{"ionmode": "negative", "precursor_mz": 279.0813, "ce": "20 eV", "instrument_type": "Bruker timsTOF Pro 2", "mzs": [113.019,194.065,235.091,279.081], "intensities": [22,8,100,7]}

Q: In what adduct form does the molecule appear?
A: [M-H]-
Q: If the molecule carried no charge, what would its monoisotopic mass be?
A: 280.0882
Q: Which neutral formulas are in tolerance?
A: C11H10F2N6O (+0.6 ppm), C13H16N2O3S (+1.5 ppm), C10H14F6O2 (-4.4 ppm), C18H13FO2 (-4.9 ppm), C6H16F3N4O3P (-9.4 ppm); 33 CHNOPSFCl formulas within 10 ppm
Q: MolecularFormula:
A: C13H16N2O3S
Q: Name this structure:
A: 2-[({bicyclo[2.2.1]heptan-2-yl}formamido)methyl]-1,3-thiazole-4-carboxylic acid
Q: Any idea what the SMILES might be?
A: O=C(O)c1csc(CNC(=O)C2CC3CCC2C3)n1
